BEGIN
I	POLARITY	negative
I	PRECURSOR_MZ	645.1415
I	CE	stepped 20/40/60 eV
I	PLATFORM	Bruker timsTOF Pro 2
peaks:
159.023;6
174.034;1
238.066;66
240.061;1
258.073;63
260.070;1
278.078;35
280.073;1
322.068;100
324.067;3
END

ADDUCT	[2M-H]-
FORMULA	C11H15F2N3O4S
PRECURSOR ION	C22H29F4N6O8S2-
FRAGMENTS	238.066 C10H12N3O2S-, 159.023 C5H7N2O2S-
SMILES	Cc1nn(C)cc1S(=O)(=O)N1CCC(F)(F)C(C(=O)O)C1
NAME	1-[(1,3-dimethyl-1H-pyrazol-4-yl)sulfonyl]-4,4-difluoropiperidine-3-carboxylic acid
